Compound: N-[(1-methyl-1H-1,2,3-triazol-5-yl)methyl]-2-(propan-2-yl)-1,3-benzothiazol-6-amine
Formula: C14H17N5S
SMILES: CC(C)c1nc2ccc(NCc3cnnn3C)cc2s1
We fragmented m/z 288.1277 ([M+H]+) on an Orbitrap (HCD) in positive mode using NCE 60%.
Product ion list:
68.0494 <0.58>, 84.0556 <0.24>, 151.0325 <0.54>, 163.0325 <0.17>, 177.0482 <1.00>, 178.0560 <0.67>, 189.0481 <0.10>, 193.0795 <0.22>
